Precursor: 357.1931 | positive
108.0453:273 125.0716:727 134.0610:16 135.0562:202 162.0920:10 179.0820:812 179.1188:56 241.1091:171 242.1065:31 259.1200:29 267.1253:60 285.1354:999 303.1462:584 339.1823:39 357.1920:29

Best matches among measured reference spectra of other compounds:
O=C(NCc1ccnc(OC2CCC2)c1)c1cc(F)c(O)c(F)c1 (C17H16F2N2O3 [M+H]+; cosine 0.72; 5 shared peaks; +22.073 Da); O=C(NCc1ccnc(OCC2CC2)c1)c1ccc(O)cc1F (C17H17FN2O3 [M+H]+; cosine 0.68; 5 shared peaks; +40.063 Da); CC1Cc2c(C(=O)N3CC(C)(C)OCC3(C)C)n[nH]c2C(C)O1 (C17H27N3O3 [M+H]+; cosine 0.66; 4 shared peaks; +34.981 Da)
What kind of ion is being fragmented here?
[M+H]+
What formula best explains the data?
C19H24N4O3
Assign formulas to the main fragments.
303.1462 C15H19N4O3+; 285.1354 C15H17N4O2+; 179.0820 C9H11N2O2+; 125.0716 C6H9N2O+; 108.0453 C6H6NO+
Rings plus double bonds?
10
Identify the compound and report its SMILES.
CC1Cc2c(C(=O)NCc3cc(OC4CCC4)ccn3)n[nH]c2C(C)O1
MS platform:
Bruker timsTOF Pro 2
Energy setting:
40 eV
Collision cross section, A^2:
196.6
